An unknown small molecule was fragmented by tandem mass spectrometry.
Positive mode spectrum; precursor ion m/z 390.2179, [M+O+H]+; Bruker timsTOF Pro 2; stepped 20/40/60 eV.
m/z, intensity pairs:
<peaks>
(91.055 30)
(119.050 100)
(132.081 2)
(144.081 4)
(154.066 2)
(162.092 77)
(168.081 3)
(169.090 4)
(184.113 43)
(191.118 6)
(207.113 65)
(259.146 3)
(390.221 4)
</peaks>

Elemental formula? C24H27N3O
Functional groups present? amide, tertiary amine, benzene ring, indole
Annotation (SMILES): Cc1[nH]c2ccccc2c1C1=CCN(Cc2cccc(C(=O)N(C)C)c2)CC1
